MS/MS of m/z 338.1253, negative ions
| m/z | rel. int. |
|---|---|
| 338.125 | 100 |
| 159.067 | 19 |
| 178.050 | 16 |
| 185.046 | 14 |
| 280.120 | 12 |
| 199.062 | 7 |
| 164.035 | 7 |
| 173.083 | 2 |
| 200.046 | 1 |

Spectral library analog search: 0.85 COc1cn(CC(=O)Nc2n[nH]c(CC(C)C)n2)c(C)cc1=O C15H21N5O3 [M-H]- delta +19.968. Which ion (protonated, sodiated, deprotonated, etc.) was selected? [M-H]-. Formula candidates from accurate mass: C17H17N5O3 (-1.7 ppm), C14H23F2NO4S (+2.9 ppm), C10H22FN7OS2 (+4.3 ppm); 25 CHNOPSFCl formulas within 5 ppm. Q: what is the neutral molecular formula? C17H17N5O3. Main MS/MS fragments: 185.046 C9H5N4O-, 178.050 C9H8NO3-, 159.067 C8H7N4-. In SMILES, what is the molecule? O=c1cc(C)n(CC(=O)Nc2cccc(-c3ncn[nH]3)c2)cc1OC. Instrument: Orbitrap ID-X. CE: NCE 20.
